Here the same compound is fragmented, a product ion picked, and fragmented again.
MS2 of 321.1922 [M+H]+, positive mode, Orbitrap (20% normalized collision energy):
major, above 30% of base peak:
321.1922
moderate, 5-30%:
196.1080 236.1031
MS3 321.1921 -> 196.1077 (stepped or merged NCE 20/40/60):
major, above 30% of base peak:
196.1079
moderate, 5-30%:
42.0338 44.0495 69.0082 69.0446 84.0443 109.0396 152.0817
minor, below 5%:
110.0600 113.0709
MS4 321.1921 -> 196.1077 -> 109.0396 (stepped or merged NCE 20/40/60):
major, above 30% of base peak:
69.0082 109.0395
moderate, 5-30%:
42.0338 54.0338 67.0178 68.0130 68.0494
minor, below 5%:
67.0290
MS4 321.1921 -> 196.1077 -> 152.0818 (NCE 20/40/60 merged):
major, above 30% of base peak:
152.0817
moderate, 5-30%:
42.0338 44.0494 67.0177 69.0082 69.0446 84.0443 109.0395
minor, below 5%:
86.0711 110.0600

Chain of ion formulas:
C16H25N4O3+ -(C7H11NO)-> C9H14N3O2+ -(C4H9NO)-> C5H5N2O+
C16H25N4O3+ -(C7H11NO)-> C9H14N3O2+ -(C2H4O)-> C7H10N3O+
formula	C16H24N4O3
smiles	Cc1cc(=O)n(CC(=O)NC2CCCC2)c(N2CCOCC2)n1
